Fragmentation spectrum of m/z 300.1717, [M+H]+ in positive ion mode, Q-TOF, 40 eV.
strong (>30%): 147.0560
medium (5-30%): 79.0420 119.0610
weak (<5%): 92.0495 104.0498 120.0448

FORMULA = C17H21N3O2
NAME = N-(2,2-dimethylcyclohexyl)-5-(pyridin-4-yl)-1,2-oxazole-3-carboxamide
SMILES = CC1(C)CCCCC1NC(=O)c1cc(-c2ccncc2)on1
